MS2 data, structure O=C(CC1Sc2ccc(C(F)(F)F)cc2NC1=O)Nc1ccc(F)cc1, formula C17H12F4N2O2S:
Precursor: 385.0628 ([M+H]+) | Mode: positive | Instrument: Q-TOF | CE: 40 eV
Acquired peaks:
[232.0048, 100]
[204.0097, 43]
[256.0044, 26]
[246.0202, 8]
[218.0250, 7]
[234.0006, 6]
[274.0156, 5]
[228.0082, 2]
[112.0558, 2]
[206.0058, 2]
